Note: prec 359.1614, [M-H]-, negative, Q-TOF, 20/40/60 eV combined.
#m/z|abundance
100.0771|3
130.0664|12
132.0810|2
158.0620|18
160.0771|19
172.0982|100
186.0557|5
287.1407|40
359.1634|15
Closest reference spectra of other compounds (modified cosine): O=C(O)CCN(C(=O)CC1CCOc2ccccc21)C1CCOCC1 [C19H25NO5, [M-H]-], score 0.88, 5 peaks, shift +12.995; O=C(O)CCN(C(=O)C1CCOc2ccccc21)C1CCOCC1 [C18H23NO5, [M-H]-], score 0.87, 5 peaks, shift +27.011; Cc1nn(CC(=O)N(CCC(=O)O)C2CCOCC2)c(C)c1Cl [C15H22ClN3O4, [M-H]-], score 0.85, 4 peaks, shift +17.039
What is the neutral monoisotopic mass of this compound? 360.1685
What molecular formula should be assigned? C19H24N2O5
MS2 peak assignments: 287.1407 C16H19N2O3-, 172.0982 C8H14NO3-, 160.0771 C10H10NO-, 158.0620 C10H8NO-, 130.0664 C9H8N-
Tentative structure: CN1C(=O)CC(C(=O)N(CCC(=O)O)C2CCOCC2)c2ccccc21
